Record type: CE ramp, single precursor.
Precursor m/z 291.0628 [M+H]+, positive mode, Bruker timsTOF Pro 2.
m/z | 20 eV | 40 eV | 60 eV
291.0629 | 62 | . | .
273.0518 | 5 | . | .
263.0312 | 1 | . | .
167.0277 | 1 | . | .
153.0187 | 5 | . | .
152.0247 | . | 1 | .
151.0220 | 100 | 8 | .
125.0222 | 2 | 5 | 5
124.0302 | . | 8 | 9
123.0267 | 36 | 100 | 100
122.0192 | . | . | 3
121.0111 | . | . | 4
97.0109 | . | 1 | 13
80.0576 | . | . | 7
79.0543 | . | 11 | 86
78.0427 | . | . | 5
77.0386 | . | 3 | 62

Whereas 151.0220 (C8H7OS+) is the most intense fragment under gentle conditions, 123.0267 (C7H7S+) prevails under harsh ones.
{"fragments": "151.0220 C8H7OS+; 123.0267 C7H7S+; 97.0109 C5H5S+", "formula": "C14H14N2OS2", "smiles": "O=C(Nc1nc(C2CC2)cs1)c1sccc1C1CC1"}
